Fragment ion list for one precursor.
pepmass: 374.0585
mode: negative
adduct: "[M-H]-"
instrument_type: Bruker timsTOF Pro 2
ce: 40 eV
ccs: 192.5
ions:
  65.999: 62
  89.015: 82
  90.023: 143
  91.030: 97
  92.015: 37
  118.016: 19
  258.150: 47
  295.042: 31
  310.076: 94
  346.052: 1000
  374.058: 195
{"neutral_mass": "375.0654", "formula": "C17H15Cl2N5O", "smiles": "O=C(c1ccc2[nH]nnc2n1)N1CCC(c2c(Cl)cccc2Cl)CC1", "name": "4-(2,6-dichlorophenyl)-1-{1H-[1,2,3]triazolo[4,5-b]pyridine-5-carbonyl}piperidine"}
